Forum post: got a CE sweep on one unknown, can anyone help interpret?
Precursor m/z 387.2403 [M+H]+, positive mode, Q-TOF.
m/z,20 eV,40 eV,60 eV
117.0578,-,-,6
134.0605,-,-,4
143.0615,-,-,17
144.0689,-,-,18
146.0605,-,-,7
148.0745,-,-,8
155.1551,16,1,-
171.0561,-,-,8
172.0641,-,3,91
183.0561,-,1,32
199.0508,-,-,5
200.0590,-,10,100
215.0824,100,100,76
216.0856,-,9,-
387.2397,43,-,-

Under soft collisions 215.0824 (C12H11N2O2+) leads; under hard collisions 200.0590 (C11H8N2O2+) leads.
Which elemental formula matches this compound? C21H30N4O3
Top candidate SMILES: COc1ccccc1-n1ncc(C(=O)N2CCN(CC(C)(C)O)CC2C)c1C
Assigned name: 1-{4-[1-(2-methoxyphenyl)-5-methyl-1H-pyrazole-4-carbonyl]-3-methylpiperazin-1-yl}-2-methylpropan-2-ol
